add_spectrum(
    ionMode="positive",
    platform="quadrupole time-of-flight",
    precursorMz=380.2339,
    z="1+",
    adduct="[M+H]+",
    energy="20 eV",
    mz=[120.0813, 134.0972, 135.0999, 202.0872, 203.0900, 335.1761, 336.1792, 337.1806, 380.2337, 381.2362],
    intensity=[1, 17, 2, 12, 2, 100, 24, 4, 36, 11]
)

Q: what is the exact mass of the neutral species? 379.2260
Formula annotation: C23H29N3O2
Give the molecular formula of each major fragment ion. 335.1761 C21H23N2O2+; 202.0872 C12H12NO2+; 134.0972 C9H12N+
SMILES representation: Cc1cccc(N2CC(C(=O)NCC(c3ccccc3)N(C)C)CC2=O)c1C
